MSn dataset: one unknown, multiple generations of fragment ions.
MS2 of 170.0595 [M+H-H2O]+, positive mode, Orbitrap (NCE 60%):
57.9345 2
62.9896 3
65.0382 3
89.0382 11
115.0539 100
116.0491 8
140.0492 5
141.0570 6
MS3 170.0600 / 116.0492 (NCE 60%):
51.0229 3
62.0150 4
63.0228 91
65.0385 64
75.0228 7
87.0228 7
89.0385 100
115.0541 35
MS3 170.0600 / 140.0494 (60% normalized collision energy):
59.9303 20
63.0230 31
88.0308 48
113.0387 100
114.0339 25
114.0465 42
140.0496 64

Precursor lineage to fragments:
C11H8NO+, minus C3H2O gives C8H6N+
C11H8NO+, minus CH2O gives C10H6N+
formula	C11H9NO2
smiles	Cc1ccc2cccc(C(=O)O)c2n1
